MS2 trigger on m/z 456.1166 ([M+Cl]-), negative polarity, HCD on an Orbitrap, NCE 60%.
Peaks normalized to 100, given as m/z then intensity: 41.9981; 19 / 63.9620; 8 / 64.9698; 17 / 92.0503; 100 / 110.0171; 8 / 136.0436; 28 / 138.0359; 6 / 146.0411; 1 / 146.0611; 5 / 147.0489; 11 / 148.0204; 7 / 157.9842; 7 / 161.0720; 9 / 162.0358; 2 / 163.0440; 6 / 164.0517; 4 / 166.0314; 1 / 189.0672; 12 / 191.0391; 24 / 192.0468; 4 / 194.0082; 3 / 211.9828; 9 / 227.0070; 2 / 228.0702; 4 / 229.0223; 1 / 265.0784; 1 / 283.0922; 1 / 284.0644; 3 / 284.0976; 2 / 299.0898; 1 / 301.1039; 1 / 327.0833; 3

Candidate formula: C20H24FN3O4S
Please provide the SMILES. CCN(CC)S(=O)(=O)c1cc(C(=O)NC(C)C(=O)Nc2ccccc2)ccc1F
